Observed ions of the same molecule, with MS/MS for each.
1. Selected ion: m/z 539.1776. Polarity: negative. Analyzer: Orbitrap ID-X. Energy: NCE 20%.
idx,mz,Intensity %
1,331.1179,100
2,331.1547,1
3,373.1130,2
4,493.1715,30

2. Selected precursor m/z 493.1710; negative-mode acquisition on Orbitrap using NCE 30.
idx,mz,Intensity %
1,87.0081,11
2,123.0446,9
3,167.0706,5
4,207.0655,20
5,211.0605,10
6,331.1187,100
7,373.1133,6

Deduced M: 494.1794 from 539.1776 as [M+HCOO]-, 494.1783 from 493.1710 as [M-H]-.
formula	C24H30O11
fragments	from the [M+HCOO]- precursor, 493.1715 C24H29O11-; 331.1179 C18H19O6-
class	Lipids and lipid-like molecules / Prenol lipids
smiles	CC1C(=O)CC2C(C(=O)OCCc3ccc(O)cc3)=COC(OC3OC(CO)C(O)C(O)C3O)C12
name	Syringopicroside
reported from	Syringa reticulata
